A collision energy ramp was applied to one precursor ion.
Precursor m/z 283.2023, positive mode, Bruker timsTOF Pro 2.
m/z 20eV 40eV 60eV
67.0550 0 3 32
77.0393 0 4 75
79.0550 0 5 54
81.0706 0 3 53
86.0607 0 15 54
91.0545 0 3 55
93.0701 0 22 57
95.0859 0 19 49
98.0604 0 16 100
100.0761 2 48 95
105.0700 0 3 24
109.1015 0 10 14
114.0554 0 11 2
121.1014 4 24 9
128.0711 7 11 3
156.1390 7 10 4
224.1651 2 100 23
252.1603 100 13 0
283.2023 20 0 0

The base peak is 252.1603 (C14H22NO3+) when the collision energy is low and 98.0604 (C5H8NO+) when it is high.
1. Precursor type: [M+H]+
2. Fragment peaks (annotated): 252.1603 C14H22NO3+, 224.1651 C13H22NO2+, 156.1390 C9H18NO+, 128.0711 C6H10NO2+, 121.1014 C9H13+, 114.0554 C5H8NO2+, 109.1015 C8H13+, 105.0700 C8H9+
3. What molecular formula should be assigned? C15H26N2O3
4. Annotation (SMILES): CNC(=O)CCCC(=O)N1CCC2(CCOCC2)C1C
